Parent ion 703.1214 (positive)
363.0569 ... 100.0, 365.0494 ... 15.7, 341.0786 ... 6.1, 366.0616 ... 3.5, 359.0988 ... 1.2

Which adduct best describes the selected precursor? [2M+Na]+
Determine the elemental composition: C13H16N4O3S2
Instrument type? Bruker timsTOF Pro 2
Which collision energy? 20 eV
CCS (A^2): 260.7
